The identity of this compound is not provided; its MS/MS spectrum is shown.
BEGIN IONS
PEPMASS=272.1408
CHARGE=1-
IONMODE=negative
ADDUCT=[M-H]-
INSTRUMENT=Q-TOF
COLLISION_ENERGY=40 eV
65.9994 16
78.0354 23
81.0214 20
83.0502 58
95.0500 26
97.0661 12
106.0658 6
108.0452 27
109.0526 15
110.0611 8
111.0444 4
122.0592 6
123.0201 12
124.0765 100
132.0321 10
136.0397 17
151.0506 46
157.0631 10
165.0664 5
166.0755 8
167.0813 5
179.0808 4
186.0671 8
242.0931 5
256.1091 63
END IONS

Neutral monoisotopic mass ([M-H]-): 272.1408 + 1.0073 = 273.1481 Da
Note: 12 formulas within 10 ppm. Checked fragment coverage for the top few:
C15H19N3O2 +1.3 ppm, 100%
C12H20FN3O3 -2.9 ppm, 97%
C13H24NO3P -4.8 ppm, 86%
C8H16FN9O +6.9 ppm, 96%
The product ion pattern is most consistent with C15H19N3O2 (mass error +1.3 ppm, RDBE 8).
Assigned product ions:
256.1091 C14H14N3O2-, loss of CH4
151.0506 C7H7N2O2-, loss of C8H11N
136.0397 C7H6NO2-, loss of C8H12N2
124.0765 C7H10NO-, loss of C8H8N2O
109.0526 C6H7NO-, loss of C9H11N2O
108.0452 C6H6NO-, loss of C9H12N2O
95.0500 C6H7O-, loss of C9H11N3O
81.0214 C4H3NO-, loss of C11H15N2O
78.0354 C5H4N-, loss of C10H14N2O2
With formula C15H19N3O2, the structure that explains the spectrum is Cc1noc(C(C)C)c1C(=O)NC(C)c1cccnc1.
